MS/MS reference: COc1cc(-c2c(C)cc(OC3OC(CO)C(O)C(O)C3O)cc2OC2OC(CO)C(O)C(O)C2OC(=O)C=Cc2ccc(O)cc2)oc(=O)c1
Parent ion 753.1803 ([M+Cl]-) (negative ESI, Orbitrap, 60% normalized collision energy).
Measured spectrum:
Tall (>30%): 145.029, 171.044, 188.047, 203.070, 247.060. Medium (5-30%): 117.034, 119.050, 123.045, 163.040, 179.071, 205.050, 215.034, 232.037.
